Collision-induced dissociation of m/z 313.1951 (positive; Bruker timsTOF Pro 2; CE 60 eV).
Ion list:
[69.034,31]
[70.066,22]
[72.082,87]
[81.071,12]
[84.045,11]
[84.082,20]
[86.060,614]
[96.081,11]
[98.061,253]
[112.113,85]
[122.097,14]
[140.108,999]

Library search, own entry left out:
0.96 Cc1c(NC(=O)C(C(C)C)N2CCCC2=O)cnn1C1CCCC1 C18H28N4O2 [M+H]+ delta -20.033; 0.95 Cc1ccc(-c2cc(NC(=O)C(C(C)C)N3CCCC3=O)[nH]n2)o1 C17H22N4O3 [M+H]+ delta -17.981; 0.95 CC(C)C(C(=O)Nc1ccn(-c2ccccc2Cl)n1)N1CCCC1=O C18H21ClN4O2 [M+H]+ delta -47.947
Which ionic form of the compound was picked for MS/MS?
[M+H]+
What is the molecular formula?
C16H28N2O2S
Propose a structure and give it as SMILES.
CSC1CCCC(NC(=O)C(C(C)C)N2CCCC2=O)C1
